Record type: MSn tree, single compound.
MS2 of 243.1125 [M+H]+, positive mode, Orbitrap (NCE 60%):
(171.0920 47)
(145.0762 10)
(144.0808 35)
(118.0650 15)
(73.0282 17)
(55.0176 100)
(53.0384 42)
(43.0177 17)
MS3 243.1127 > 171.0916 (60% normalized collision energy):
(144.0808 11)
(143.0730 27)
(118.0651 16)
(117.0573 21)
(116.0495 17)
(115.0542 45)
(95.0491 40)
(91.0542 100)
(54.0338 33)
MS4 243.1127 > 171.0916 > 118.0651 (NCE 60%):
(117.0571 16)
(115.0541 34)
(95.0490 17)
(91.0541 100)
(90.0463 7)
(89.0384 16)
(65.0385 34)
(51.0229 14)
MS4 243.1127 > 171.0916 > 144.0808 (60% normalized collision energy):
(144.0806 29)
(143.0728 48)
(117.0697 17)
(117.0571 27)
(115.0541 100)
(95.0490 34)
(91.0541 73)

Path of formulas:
C14H15N2O2+ -(C3H4O2)-> C11H11N2+ -(C3H3N)-> C8H8N+
C14H15N2O2+ -(C3H4O2)-> C11H11N2+ -(CHN)-> C10H10N+
FORMULA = C14H14N2O2
SMILES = O=C(O)C1CCC1n1cc(-c2ccccc2)cn1
